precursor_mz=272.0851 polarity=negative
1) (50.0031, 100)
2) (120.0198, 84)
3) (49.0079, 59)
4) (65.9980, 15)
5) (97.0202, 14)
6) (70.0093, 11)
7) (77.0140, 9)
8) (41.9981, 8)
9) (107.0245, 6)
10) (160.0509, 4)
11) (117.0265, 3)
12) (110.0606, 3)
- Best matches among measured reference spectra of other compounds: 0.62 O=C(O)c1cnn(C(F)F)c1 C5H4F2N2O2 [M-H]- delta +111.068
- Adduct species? [M-H]-
- Candidate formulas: C9H15F4N3S (+0.3 ppm), C11H13F2N3O3 (-0.4 ppm), C14H12FN3O2 (+3.7 ppm); 14 CHNOPSFCl formulas within 5 ppm
- Top-ranked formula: C11H13F2N3O3
- Annotated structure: O=C(O)C1CCCN(C(=O)c2cnn(C(F)F)c2)C1
- Which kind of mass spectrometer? Orbitrap ID-X
- Which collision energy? NCE 60
